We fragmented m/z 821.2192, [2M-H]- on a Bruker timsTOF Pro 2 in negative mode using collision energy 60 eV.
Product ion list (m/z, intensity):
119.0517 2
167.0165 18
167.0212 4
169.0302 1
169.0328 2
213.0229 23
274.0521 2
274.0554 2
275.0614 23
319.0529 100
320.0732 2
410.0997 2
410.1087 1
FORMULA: C22H21NO5S
SMILES: O=C(O)CCc1ccc(S(=O)(=O)Nc2ccc(OCc3ccccc3)cc2)cc1
